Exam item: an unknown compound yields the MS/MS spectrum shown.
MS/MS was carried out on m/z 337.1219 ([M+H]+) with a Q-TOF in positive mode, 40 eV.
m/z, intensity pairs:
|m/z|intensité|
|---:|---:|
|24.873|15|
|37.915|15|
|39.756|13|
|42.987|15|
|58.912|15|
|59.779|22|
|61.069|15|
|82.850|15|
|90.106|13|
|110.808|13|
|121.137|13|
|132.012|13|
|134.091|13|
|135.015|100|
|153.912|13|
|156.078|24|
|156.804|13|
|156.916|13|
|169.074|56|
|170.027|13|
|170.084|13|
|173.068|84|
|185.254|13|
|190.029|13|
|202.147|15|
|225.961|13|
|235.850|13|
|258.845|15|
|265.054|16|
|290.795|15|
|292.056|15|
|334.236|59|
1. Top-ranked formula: C16H20N2O4S
2. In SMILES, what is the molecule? COC(CS(=O)(=O)Nc1cccc(-c2ncco2)c1C)C1CC1
